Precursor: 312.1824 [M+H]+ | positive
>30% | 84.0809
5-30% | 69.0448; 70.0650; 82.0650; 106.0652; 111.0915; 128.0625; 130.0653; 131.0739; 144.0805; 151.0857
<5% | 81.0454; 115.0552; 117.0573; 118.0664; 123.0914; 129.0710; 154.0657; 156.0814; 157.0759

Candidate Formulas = C14H30FNOS2 (-0.5 ppm), C17H21N5O (+1.6 ppm), C16H26ClN3O (-4.2 ppm), C13H29NO5S (-4.9 ppm); 20 CHNOPSFCl formulas within 10 ppm
Formula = C17H21N5O
Diagnostic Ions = 70.0650 = pyrrolinium (proline/pyrrolidine immonium)
Smiles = CC1Cc2ccccc2N1C(=O)c1cn(CC2CCCN2)nn1
Instrument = Bruker timsTOF Pro 2
Collision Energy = 60 eV
Ccs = 180.2
